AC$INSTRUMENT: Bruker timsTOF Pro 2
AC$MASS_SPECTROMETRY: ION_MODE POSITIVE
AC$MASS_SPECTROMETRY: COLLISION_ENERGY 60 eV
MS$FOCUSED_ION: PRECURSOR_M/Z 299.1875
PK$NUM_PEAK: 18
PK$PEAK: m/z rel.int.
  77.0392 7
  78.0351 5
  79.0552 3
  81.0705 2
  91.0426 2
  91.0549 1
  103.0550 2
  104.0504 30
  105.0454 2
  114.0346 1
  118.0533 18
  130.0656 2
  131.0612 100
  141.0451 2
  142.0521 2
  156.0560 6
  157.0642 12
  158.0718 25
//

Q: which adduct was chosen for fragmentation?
[M+H]+
What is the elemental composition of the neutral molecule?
C17H22N4O
Putative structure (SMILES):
c1cnc(-n2cccn2)c(CNC2CCOC23CCCC3)c1
